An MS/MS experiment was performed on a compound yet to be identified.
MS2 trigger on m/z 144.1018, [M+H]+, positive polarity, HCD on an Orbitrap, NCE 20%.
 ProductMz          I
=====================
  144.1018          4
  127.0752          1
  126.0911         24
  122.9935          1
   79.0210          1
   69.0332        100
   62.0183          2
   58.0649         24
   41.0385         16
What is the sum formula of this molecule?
C7H13NO2
List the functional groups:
amide; alcohol
Tentative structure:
C=C(C)C(=O)NCC(C)O
Proper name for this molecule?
N-(2-Hydroxypropyl)methacrylamide
